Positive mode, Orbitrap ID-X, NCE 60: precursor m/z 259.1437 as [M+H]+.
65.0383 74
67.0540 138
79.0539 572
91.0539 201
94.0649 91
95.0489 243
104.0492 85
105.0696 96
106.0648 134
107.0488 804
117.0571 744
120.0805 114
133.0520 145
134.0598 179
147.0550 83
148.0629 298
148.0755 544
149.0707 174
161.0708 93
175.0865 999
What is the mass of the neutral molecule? 258.1368. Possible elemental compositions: C12H22ClF3 (+0.8 ppm), C15H18N2O2 (-1.6 ppm), C6H20FN6O2P (-2.0 ppm), C8H15FN8O (+4.4 ppm); 8 CHNOPSFCl formulas within 5 ppm. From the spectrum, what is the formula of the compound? C15H18N2O2. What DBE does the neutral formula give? 8. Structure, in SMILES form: Cc1cccc2nc(N3CCOCC4(CC4)C3)oc12. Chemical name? 8-(7-methyl-1,3-benzoxazol-2-yl)-5-oxa-8-azaspiro[2.6]nonane.
